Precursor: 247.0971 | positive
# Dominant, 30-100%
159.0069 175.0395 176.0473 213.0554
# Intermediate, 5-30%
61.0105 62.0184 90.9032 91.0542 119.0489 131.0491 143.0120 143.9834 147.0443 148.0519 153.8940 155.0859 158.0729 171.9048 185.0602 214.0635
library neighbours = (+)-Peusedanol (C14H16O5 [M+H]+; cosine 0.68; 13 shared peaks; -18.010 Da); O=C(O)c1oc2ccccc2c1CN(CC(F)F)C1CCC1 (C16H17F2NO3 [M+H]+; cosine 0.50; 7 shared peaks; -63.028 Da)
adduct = [M+H]+
candidate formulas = C7H14N6O2S (-0.3 ppm), C6H16ClFN4O3 (+1.3 ppm), C14H14O4 (+2.5 ppm); 8 CHNOPSFCl formulas within 5 ppm
formula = C14H14O4
precursor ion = C14H15O4+
class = Coumarins and derivatives / Pyranocoumarins
smiles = CC1(C)Oc2cc3oc(=O)ccc3cc2CC1O
name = Decursinol
main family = Apiaceae
instrument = Orbitrap ID-X
collision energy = NCE 60%
